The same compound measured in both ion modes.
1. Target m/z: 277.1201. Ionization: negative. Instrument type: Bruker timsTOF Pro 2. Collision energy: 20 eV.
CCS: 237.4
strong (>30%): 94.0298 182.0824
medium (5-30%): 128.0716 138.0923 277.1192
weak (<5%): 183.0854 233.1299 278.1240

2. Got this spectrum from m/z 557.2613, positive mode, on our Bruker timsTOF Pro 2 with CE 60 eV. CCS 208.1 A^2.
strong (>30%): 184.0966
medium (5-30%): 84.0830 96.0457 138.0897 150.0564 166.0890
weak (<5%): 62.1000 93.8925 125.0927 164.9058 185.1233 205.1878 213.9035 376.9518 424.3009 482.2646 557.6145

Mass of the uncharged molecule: 278.1274 from 277.1201 as [M-H]-; 278.1270 from 557.2613 as [2M+H]+.
1. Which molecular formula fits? C14H18N2O4
2. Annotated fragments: from the [2M+H]+ precursor, 184.0966 C9H14NO3+; 150.0564 C8H8NO2+; 138.0897 C8H12NO+; 96.0457 C5H6NO+
3. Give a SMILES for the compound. CC1(C(=O)O)CCN(C(=O)CCn2ccccc2=O)C1
4. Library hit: 3-methyl-1-[3-(2-oxo-1,2-dihydropyridin-1-yl)propanoyl]pyrrolidine-3-carboxylic acid
